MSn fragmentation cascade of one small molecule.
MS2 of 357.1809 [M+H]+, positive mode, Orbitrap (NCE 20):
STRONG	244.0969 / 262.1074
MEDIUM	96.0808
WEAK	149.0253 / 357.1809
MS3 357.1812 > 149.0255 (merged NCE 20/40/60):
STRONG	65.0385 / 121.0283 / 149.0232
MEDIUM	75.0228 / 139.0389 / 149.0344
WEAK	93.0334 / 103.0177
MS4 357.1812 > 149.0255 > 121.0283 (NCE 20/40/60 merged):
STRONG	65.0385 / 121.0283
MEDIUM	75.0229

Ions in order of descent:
C20H25N2O4+ -(C9H22NO4)-> C11H3N+
Question: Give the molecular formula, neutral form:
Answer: C20H24N2O4
Question: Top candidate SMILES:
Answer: O=C1CCCCCN1C(=O)c1cccc(C(=O)N2CCCCCC2=O)c1
